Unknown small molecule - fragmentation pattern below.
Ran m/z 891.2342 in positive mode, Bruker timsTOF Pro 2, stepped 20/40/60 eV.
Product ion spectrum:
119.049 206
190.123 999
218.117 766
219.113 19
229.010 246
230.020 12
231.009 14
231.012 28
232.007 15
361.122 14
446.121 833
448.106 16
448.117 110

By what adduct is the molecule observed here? [2M+H]+. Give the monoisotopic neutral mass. 445.1130. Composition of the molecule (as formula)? C21H23N3O4S2. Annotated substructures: amide; sulfone; benzene ring; thiazole. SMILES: Cc1cccc(C(=O)NC(C(=O)Nc2nc3ccc(S(C)(=O)=O)cc3s2)C(C)C)c1.
